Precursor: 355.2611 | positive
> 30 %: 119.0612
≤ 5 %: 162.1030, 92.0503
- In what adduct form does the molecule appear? [M+H]+
- Candidate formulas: C20H30N6 (+1.8 ppm), C17H34N6S (-7.7 ppm), C19H37F3S (-8.4 ppm), C21H35FO3 (-9.0 ppm); 20 CHNOPSFCl formulas within 10 ppm
- Elemental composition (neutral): C20H30N6
- What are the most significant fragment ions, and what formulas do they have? 119.0612 C7H7N2+
- Predicted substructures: tertiary amine; nitrile; piperidine; pyrazole
- Write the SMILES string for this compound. c1(CN(C)CC2CCCN(CC)C2c2cnn(C)c2)cc(C#N)n(C)c1
- Which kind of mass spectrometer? Bruker timsTOF Pro 2
- Collision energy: 40 eV
- Collision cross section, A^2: 188.0
